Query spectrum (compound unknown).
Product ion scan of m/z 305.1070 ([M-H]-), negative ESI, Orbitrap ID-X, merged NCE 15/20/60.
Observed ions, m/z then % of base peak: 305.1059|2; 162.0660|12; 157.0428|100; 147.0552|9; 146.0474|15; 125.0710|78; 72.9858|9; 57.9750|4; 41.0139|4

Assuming [M-H]-, subtracting the adduct gives 305.1070 + 1.0073 = 306.1143 Da for the neutral.
Within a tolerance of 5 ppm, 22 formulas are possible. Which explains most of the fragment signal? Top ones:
C13H20ClFN2O3 -1.2 ppm, 79%
C9H18F4N4OS +1.7 ppm, 84%
C14H18N4O2S -2.5 ppm, 100%
The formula C14H18N4O2S best accounts for the observed fragments, at -2.5 ppm and RDBE 8.
Product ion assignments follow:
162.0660 C8H8N3O-, loss of C6H9NOS
157.0428 C6H9N2OS-, loss of C8H8N2O
147.0552 C8H7N2O-, loss of C6H10N2OS
146.0474 C8H6N2O-, loss of C6H11N2OS
72.9858 CHN2S-, loss of C13H16N2O2
The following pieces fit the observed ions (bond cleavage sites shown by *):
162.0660 *Nn1c(C)cc(C)c(C#N)c1=O
157.0428 *NC(=S)NC(=O)CC(C)C
147.0552 *n1c(C)cc(C)c(C#N)c1=O
146.0474 *n1c(C)cc(C)c(C#N)c1=O
We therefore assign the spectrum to Cc1cc(C)n(NC(=S)NC(=O)CC(C)C)c(=O)c1C#N, a compound of formula C14H18N4O2S.
